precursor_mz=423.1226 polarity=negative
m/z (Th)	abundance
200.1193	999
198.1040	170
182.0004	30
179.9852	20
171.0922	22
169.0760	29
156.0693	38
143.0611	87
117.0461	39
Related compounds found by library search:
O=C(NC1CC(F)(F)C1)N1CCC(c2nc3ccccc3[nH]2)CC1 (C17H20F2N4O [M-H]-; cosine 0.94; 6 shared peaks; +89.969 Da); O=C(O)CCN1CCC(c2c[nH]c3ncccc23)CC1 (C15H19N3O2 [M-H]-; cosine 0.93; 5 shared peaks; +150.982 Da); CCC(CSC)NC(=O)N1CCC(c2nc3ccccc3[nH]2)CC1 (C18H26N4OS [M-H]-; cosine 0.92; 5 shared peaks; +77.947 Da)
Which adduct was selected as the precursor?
[M-H]-
Enter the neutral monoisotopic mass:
424.1302
Possible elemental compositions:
C22H21ClN4O3 (-0.8 ppm), C13H17ClF4N10 (+8.6 ppm), C17H20F4N2O6 (+9.7 ppm); 233 CHNOPSFCl formulas within 10 ppm
Formula:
C22H21ClN4O3
What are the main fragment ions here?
200.1193 C12H14N3-, 198.1040 C12H12N3-, 182.0004 C8H5ClNO2-, 156.0693 C10H8N2-, 143.0611 C9H7N2-, 117.0461 C7H5N2-
SMILES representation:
O=C(CN1C(=O)COc2ccc(Cl)cc21)N1CCC(c2nc3ccccc3[nH]2)CC1
MS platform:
Bruker timsTOF Pro 2
Collision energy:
60 eV
CCS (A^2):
205.2
